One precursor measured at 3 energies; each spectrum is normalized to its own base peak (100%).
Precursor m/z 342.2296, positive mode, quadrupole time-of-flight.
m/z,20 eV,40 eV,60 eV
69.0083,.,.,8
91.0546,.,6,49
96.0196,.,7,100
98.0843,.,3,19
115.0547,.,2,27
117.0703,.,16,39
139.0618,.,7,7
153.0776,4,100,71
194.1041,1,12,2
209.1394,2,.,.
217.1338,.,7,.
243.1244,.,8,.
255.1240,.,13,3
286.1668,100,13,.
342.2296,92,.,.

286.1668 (C15H20N5O+) rules the low-energy spectrum, and 96.0196 (C3H2N3O+) rules the high-energy one.
Precursor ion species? [M+H]+. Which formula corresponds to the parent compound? C19H27N5O. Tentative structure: CN1CCN(C(=O)c2ncn(C(C)(C)C)n2)CC1Cc1ccccc1. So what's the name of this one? 2-benzyl-4-(1-tert-butyl-1H-1,2,4-triazole-3-carbonyl)-1-methylpiperazine.
